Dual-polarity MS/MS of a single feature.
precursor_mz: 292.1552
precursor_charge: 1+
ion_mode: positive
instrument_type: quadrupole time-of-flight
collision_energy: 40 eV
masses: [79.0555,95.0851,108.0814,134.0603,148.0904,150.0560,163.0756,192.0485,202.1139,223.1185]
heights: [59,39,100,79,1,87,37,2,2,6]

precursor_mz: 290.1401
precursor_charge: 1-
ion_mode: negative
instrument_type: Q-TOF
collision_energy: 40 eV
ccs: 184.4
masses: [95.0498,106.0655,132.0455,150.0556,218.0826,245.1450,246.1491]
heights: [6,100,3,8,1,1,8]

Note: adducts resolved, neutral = 291.1479 from 292.1552 as [M+H]+; 291.1474 from 290.1401 as [M-H]-.
Formula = C16H21NO4
Fragments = from the [M+H]+ precursor, 150.0560 C8H8NO2+, 134.0603 C8H8NO+, 108.0814 C7H10N+, 95.0851 C7H11+, 79.0555 C6H7+
Smiles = C1(C)OC(C)C(C(=O)Nc2ccc(C(=O)O)c(C)c2)C1C
Name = 2-methyl-4-(2,4,5-trimethyloxolane-3-amido)benzoic acid
